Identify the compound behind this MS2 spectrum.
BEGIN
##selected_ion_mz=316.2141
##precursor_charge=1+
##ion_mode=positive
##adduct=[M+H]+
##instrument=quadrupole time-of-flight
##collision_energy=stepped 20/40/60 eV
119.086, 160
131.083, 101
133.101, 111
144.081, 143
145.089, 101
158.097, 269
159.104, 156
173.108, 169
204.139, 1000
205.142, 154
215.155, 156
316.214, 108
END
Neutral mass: 315.2059. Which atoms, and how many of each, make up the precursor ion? C17H26N5O+. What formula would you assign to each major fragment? 204.139 C13H18NO+, 159.104 C11H13N+, 158.097 C11H12N+, 145.089 C10H11N+, 144.081 C10H10N+, 133.101 C10H13+, 119.086 C9H11+. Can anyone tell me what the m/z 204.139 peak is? C13H18NO+. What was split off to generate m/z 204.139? C4H8N4. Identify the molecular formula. C17H25N5O. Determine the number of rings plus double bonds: 8. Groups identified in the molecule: tertiary amine; benzene ring; morpholine. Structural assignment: CCCn1nnnc1CN1CCOC(c2ccc(C)cc2C)C1. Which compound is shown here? 2-(2,4-dimethylphenyl)-4-[(1-propyl-1H-1,2,3,4-tetrazol-5-yl)methyl]morpholine.
